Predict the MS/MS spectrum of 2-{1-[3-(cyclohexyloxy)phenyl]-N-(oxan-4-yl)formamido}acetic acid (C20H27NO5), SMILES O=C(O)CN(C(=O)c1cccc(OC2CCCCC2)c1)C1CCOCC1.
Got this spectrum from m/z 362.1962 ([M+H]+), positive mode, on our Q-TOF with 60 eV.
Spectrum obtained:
#mz	abundance	ion
93.033	100	C6H5O+
121.029	79	C7H5O2+
65.039	12	C5H5+
Collision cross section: 193.1
